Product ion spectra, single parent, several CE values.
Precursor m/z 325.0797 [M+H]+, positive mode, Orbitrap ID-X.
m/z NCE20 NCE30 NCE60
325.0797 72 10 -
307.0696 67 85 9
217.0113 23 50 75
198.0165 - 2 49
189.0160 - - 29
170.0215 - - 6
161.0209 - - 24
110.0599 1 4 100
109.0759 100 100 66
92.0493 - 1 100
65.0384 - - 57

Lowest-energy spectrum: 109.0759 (C6H9N2+) on top. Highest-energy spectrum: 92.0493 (C6H6N+) on top.
Fragments	307.0696 C15H10F3N2O2+; 217.0113 C9H4F3O3+; 198.0165 C9H3F3NO+; 189.0160 C8H4F3O2+; 161.0209 C7H4F3O+; 109.0759 C6H9N2+; 92.0493 C6H6N+
Formula	C15H11F3N2O3
Class	Benzene and substituted derivatives / Trifluoromethylbenzenes
Smiles	Cc1cccc(NC(=O)c2ccc(C(F)(F)F)cc2C(=O)O)n1
